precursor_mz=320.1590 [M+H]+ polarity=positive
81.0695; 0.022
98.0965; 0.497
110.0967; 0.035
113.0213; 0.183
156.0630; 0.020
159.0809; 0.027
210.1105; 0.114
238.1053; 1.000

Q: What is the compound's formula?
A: C14H20F3N3O2
Q: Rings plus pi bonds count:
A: 5
Q: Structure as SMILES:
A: Cc1cnn(CC2CCCCN2C(=O)COCC(F)(F)F)c1
Q: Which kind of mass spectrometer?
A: Bruker timsTOF Pro 2
Q: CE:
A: 40 eV
Q: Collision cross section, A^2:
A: 167.0
